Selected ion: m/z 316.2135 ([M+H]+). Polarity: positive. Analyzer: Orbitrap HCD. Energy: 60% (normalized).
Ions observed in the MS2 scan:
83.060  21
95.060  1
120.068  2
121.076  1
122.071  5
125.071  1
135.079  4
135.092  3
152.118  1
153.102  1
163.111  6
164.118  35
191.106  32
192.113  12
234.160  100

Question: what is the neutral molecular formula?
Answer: C17H25N5O
Question: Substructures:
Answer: alcohol; aniline nitrogen; piperidine; imidazole; pyrimidine
Question: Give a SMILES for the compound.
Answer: C(C)(C)Cc1cc(N2CCC(O)(c3nccn3C)CC2)ncn1
